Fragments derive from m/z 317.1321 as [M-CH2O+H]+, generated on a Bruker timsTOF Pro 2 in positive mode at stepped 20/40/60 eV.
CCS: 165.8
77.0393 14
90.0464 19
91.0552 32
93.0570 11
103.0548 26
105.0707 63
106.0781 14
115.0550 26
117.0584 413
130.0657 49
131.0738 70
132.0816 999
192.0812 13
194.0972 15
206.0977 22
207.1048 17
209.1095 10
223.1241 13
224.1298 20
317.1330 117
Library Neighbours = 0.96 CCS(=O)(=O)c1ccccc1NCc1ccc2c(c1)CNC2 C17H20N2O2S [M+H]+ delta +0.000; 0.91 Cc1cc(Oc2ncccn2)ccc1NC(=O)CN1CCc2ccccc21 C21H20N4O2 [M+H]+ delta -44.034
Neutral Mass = 346.1351
Candidate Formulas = C18H22N2O3S (+0.8 ppm), C10H21ClF2N6O3 (+6.4 ppm), C15H24Cl2N4O (+7.7 ppm); 77 CHNOPSFCl formulas within 10 ppm
Formula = C18H22N2O3S
Precursor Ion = C17H21N2O2S+
Fragments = 132.0816 C9H10N+; 131.0738 C9H9N+; 117.0584 C8H7N+
Groups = methoxy; sulfonamide; benzene ring; pyridine; piperidine
Smiles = COc1ccc(C)cc1S(=O)(=O)N1CCC(c2ccncc2)CC1
